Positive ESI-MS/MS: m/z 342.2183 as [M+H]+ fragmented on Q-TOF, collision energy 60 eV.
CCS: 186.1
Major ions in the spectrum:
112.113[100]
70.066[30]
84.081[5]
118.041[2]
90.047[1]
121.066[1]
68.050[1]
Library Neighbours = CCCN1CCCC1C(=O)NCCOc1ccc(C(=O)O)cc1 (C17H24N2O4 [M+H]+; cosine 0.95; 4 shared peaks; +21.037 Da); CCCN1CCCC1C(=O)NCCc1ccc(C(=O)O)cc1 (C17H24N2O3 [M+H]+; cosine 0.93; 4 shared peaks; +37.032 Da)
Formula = C20H27N3O2
Fragments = 112.113 C7H14N+; 84.081 C5H10N+; 70.066 C4H8N+
Smiles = CCCN1CCCC1c1nc(C2(c3cccc(OC)c3)CCC2)no1
